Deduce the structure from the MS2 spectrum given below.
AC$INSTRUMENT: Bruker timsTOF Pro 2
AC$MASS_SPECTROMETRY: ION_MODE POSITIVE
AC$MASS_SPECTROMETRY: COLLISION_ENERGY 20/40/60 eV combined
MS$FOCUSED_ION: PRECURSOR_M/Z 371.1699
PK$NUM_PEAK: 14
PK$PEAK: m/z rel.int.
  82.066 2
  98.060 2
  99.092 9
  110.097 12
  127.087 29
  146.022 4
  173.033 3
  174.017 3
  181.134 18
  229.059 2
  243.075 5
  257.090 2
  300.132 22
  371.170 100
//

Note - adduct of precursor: [M+H]+. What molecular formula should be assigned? C17H21F3N4O2. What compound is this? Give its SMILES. C1(N2CCC(NC(=O)c3cccc(C(F)(F)F)n3)CC2)CCN(C)C1=O.
